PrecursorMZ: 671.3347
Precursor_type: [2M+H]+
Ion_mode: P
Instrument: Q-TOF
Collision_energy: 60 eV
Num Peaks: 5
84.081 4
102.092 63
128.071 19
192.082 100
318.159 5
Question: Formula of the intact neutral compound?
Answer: C20H21N3O2
Question: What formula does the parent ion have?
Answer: C40H43N6O4+
Question: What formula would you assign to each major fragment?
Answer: 192.082 C14H10N+, 128.071 C6H10NO2+, 102.092 C5H12NO+
Question: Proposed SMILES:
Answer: N#Cc1ccccc1-c1ccc(CNC(=O)N2CCCC2CO)cc1
Question: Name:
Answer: N-({2'-cyano-[1,1'-biphenyl]-4-yl}methyl)-2-(hydroxymethyl)pyrrolidine-1-carboxamide
